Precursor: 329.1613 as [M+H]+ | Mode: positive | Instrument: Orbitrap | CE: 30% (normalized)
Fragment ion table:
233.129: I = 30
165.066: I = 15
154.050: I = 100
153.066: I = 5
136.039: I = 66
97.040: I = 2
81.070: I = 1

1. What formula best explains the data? C17H20N4O3
2. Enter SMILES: c1(C(=O)N2CCC(COc3ncccn3)CC2)cccn(C)c1=O
